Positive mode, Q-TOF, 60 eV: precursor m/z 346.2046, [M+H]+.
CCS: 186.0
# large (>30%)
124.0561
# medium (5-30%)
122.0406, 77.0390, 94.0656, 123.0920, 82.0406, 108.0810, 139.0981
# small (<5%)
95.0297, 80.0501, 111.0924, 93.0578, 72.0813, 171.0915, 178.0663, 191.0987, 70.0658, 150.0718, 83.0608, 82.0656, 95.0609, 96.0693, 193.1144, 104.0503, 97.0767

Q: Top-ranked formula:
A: C18H24FN5O
Q: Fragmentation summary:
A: 139.0981 C6H11N4+, 124.0561 C7H7FN+, 123.0920 C7H11N2+, 122.0406 C7H5FN+, 111.0924 C6H11N2+, 95.0297 C6H4F+, 94.0656 C6H8N+, 77.0390 C6H5+
Q: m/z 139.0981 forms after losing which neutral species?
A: C12H14FNO
Q: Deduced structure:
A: CN(Cc1cn(C(C)(C)C)nn1)C1CCN(c2ccccc2F)C1=O
Q: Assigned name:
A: 3-{[(1-tert-butyl-1H-1,2,3-triazol-4-yl)methyl](methyl)amino}-1-(2-fluorophenyl)pyrrolidin-2-one
